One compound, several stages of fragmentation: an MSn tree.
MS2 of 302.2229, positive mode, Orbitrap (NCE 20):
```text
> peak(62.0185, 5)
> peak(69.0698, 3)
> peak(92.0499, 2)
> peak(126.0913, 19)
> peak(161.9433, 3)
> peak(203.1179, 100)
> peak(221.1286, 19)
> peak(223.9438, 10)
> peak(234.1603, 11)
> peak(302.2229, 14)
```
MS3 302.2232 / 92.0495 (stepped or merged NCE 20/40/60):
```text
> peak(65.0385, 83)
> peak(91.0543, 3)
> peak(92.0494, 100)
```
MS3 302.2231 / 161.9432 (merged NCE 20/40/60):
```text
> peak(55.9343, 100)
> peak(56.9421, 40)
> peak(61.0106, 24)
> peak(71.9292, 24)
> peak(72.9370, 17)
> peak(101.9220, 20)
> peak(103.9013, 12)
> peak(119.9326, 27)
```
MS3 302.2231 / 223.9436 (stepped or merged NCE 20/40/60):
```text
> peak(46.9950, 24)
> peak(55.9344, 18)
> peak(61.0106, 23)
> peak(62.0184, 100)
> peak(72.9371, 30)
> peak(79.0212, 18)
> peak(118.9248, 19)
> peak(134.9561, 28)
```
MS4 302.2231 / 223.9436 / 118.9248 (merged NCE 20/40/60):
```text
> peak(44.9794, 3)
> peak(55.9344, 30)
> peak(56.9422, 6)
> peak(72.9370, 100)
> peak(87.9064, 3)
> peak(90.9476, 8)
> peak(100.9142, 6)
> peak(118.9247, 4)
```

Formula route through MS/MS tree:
C18H28N3O+, minus C12H22N2O gives C6H6N+
Q: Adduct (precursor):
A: [M+H]+
Q: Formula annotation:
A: C18H27N3O
Q: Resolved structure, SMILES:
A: n1cccc(CC2CCN(C(=O)N(C)C3CCCC3)CC2)c1
